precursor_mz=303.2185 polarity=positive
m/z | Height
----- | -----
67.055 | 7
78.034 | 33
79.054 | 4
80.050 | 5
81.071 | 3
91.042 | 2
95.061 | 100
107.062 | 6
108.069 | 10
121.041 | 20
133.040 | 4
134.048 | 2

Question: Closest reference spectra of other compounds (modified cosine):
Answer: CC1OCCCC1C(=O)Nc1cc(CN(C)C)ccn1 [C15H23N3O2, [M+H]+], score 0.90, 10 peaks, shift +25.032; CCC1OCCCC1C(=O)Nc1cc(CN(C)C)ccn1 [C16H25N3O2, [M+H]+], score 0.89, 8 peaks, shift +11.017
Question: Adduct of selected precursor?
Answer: [M+H]+
Question: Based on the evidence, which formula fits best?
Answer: C17H26N4O
Question: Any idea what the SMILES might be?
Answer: CN(C)Cc1ccnc(NC(=O)NC2CCCC3(CC3)C2)c1
Question: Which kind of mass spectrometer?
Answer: Bruker timsTOF Pro 2
Question: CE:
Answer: 60 eV
Question: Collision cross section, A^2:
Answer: 184.4
